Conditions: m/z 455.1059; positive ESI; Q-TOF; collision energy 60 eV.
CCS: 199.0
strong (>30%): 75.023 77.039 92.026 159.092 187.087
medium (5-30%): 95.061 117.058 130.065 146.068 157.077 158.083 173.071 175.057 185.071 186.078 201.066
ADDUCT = [M+H]+
FORMULA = C18H22N4O6S2
DIAGNOSTIC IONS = 77.039 = phenyl
SMILES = COc1cc(OC)c(S(=O)(=O)n2nc(C)cc2C)cc1S(=O)(=O)n1nc(C)cc1C
NAME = 1-{5-[(3,5-dimethyl-1H-pyrazol-1-yl)sulfonyl]-2,4-dimethoxybenzenesulfonyl}-3,5-dimethyl-1H-pyrazole
